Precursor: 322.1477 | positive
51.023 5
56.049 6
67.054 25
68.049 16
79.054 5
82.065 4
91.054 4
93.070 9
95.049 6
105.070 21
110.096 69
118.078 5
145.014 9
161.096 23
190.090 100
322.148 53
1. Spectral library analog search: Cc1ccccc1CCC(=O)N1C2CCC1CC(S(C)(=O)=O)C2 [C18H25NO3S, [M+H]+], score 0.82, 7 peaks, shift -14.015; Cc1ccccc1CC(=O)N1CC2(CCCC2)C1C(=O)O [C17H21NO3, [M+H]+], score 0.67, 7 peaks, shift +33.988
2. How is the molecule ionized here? [M+H]+
3. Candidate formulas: C17H23NO3S (+1.7 ppm), C14H24FNO4S (-1.8 ppm), C12H18F3N5O2 (-2.6 ppm), C13H22F2N3O2P (-4.2 ppm), C18H16FN5 (+4.5 ppm); 14 CHNOPSFCl formulas within 5 ppm
4. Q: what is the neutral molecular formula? C17H23NO3S
5. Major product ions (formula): 190.090 C8H16NO2S+, 110.096 C7H12N+, 67.054 C5H7+
6. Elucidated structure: C1CC2CC(S(C)(=O)=O)CC1N2C(=O)Cc1cccc(C)c1
7. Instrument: Orbitrap ID-X, MSn scans merged into one pseudo-MS2
8. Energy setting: stepped or merged NCE 20/30/40/60
